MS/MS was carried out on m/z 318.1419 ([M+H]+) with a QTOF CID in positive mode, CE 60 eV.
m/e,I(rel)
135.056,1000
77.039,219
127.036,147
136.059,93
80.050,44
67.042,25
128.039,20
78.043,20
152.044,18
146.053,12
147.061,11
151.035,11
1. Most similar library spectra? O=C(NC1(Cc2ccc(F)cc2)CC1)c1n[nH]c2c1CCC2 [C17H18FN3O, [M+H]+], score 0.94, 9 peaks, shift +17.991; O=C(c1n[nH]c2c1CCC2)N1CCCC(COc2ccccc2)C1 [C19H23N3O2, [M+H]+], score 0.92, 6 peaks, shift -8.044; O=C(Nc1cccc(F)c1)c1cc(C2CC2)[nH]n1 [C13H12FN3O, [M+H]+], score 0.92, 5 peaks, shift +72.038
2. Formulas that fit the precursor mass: C9H19ClF3N7 (+1.2 ppm), C17H17F2N3O (+2.1 ppm), C7H15F4N9O (+3.3 ppm), C12H23F3NO3P (-6.8 ppm), C11H22ClF2N3O3 (+9.0 ppm); 37 CHNOPSFCl formulas within 10 ppm
3. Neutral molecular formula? C17H17F2N3O
4. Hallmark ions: 77.039 = phenyl
5. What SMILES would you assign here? c1(C(=O)N2CCCC2c2ccc(F)c(F)c2)n[nH]c2c1CCC2
